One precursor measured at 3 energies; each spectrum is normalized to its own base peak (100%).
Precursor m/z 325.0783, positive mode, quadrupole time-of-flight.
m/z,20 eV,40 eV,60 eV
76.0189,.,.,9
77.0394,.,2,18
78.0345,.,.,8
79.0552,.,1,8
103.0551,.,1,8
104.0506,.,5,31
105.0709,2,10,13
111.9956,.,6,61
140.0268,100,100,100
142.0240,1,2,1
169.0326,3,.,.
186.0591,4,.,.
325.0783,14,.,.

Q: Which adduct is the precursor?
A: [M+H]+
Q: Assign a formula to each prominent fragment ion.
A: 140.0268 C7H7ClN+; 111.9956 C5H3ClN+; 105.0709 C8H9+; 104.0506 C7H6N+; 77.0394 C6H5+
Q: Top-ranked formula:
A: C15H17ClN2O2S
Q: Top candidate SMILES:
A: CC(NS(=O)(=O)c1ccc(C)cc1C)c1ccc(Cl)cn1
